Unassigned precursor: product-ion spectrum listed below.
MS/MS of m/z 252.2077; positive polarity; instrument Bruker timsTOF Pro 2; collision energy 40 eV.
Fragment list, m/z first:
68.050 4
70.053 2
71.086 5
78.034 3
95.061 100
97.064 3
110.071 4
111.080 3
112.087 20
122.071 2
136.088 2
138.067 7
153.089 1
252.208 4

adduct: [M+H]+
neutral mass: 251.1998
precursor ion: C14H26N3O+
fragments: 138.067 C6H8N3O+; 112.087 C5H10N3+; 95.061 C5H7N2+
formula: C14H25N3O
rdbe: 4
groups: amide, pyrazole
smiles: CCC(CCCC)CC(=O)Nc1c(C)n[nH]c1C
name: N-(3,5-dimethyl-1H-pyrazol-4-yl)-3-ethylheptanamide
